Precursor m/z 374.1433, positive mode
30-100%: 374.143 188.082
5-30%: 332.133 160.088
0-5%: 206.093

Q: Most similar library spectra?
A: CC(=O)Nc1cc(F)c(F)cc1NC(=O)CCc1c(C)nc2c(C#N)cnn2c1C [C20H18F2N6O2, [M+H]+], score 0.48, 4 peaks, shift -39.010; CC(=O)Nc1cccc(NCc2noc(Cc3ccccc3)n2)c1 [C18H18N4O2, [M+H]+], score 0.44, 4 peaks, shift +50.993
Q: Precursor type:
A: [M+H]+
Q: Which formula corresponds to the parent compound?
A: C18H17F2N5O2
Q: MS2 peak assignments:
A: 332.133 C16H16F2N5O+, 188.082 C10H10N3O+
Q: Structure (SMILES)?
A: CC(=O)Nc1cc(F)c(F)cc1NC(=O)c1cc(C)nc2c1c(C)nn2C
Q: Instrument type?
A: Bruker timsTOF Pro 2
Q: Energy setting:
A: 20 eV
Q: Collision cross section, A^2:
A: 189.8
